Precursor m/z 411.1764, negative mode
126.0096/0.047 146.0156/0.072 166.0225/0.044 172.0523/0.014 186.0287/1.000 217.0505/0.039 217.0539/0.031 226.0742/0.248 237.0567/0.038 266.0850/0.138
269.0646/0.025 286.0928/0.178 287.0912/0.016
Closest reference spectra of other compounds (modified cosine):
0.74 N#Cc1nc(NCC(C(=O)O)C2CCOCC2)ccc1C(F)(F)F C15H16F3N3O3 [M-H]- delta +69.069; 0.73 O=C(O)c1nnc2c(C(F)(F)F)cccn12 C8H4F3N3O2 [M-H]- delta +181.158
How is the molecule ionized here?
[M-H]-
If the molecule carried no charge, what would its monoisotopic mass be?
412.1835
Which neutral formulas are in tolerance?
C18H23F3N6O2 (+0.5 ppm), C16H28N8OS2 (+2.2 ppm), C22H31Cl2FN2 (-2.8 ppm), C10H28ClF3N10S (-5.6 ppm), C24H29O4P (+8.1 ppm); 124 CHNOPSFCl formulas within 10 ppm
What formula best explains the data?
C18H23F3N6O2
Assigned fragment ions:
286.0928 C11H11F3N5O-, 186.0287 C7H3F3N3-, 166.0225 C7H2F2N3-, 146.0156 C7HFN3-
Can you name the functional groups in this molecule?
amide, urea, pyridine, trifluoromethyl
Structure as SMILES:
O=C(CCNC(=O)NC1CCCCC1)NCc1nnc2ccc(C(F)(F)F)cn12
MS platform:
Bruker timsTOF Pro 2
Which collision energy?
40 eV
CCS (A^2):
191.7
